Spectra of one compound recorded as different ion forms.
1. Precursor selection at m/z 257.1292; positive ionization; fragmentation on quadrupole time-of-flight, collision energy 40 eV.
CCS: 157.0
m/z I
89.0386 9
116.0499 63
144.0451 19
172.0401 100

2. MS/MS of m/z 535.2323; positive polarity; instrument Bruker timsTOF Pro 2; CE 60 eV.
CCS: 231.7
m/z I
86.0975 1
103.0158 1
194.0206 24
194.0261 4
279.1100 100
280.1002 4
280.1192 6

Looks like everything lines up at 256.1219 from 257.1292 as [M+H]+; 256.1215 from 535.2323 as [2M+Na]+ neutral.
Chemical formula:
C15H16N2O2
Annotate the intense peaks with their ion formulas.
from the [M+H]+ precursor, 172.0401 C10H6NO2+, 144.0451 C9H6NO+, 116.0499 C8H6N+
2D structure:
n1c(O)ccc2cccc(C(=O)N3CCCCC3)c12
